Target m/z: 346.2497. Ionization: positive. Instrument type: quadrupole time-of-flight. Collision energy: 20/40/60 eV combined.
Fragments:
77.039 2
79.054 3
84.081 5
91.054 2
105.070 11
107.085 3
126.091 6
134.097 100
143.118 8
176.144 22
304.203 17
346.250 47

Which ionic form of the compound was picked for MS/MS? [M+H]+
Molecular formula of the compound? C20H31N3O2
Annotated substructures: amide, aniline nitrogen, benzene ring, piperidine
SMILES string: CC(=O)N1CCC(NC(=O)CN(c2cc(C)ccc2C)C(C)C)CC1
